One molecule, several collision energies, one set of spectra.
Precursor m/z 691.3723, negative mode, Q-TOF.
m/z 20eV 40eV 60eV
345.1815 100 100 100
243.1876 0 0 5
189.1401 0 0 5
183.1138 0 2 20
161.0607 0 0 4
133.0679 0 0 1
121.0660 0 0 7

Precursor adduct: [2M-H]-
Annotated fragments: 345.1815 C19H25N2O4-, 183.1138 C9H15N2O2-
Assigned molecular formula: C19H26N2O4
Name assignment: 2-cyclopropyl-2-{4-[2-(3,5-dimethylphenoxy)acetyl]piperazin-1-yl}acetic acid
Propose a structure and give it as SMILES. N1(C(C(=O)O)C2CC2)CCN(C(=O)COc2cc(C)cc(C)c2)CC1
